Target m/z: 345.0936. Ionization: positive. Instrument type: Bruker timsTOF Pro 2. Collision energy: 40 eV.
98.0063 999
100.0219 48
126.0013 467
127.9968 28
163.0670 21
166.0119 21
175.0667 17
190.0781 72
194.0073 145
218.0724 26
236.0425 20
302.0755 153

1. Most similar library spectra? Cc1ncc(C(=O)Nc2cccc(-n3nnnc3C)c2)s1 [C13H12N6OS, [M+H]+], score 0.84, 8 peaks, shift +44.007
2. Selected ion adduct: [M+H]+
3. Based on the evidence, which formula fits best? C15H13FN6OS
4. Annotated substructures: amide, benzene ring, thiazole, aryl fluoride
5. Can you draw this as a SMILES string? c1(-n2nnnc2C2CC2)ccc(F)c(NC(=O)c2cnc(C)s2)c1
